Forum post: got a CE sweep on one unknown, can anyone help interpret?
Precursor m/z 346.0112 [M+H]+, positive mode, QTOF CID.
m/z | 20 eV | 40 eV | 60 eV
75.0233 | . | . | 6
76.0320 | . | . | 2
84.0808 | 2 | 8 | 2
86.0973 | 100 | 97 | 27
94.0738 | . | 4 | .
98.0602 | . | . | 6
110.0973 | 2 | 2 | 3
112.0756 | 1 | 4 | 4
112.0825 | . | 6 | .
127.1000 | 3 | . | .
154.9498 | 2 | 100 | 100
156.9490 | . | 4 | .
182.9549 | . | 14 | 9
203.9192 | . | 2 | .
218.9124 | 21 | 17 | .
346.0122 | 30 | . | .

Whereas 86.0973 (C5H12N+) is the most intense fragment under gentle conditions, 154.9498 (C6H4Br+) prevails under harsh ones.
1. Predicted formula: C13H16BrNO3S
2. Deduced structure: CCN(C(=O)CS(=O)(=O)c1ccc(Br)cc1)C1CC1
3. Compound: 2-(4-bromobenzenesulfonyl)-N-cyclopropyl-N-ethylacetamide
